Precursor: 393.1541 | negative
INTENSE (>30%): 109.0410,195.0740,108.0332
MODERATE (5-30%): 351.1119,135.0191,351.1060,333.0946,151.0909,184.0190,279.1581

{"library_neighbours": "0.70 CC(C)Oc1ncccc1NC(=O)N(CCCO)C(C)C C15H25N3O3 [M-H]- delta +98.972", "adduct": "[M-H]-", "formula": "C19H21F3N4O2", "fragments": "195.0740 C10H9F2N2-; 135.0191 C6H3N2O2-; 109.0410 C5H5N2O-; 108.0332 C5H4N2O-", "rdbe": "10", "smiles": "Cc1nc2c(c(C(F)(F)F)n1)CC(C(=O)Nc1cccnc1OC(C)C)CC2", "name": "2-methyl-N-[2-(propan-2-yloxy)pyridin-3-yl]-4-(trifluoromethyl)-5,6,7,8-tetrahydroquinazoline-6-carboxamide", "instrument": "Bruker timsTOF Pro 2", "collision_energy": "40 eV", "ccs": "204.8"}
